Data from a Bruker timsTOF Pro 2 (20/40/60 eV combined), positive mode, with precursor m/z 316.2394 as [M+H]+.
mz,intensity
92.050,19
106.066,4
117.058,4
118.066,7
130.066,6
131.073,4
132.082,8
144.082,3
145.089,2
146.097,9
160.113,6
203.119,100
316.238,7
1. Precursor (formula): C19H30N3O+
2. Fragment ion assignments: 203.119 C12H15N2O+, 146.097 C10H12N+, 132.082 C9H10N+, 118.066 C8H8N+, 92.050 C6H6N+
3. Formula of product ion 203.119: C12H15N2O+
4. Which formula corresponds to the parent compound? C19H29N3O
5. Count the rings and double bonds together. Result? 7
6. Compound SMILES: CC(C)CC1CC1NC(=O)N1CCC(Cc2cccnc2)CC1
